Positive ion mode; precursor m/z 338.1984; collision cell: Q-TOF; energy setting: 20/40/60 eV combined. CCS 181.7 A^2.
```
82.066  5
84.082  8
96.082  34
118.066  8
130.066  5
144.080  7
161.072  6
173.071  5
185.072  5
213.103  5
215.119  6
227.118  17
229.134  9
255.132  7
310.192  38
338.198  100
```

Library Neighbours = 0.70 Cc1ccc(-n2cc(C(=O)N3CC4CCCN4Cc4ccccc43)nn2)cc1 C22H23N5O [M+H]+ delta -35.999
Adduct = [M+H]+
Formula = C19H23N5O
Smiles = O=C(c1cn(CC2CC2)nn1)N1CC2CCCN2Cc2ccccc21
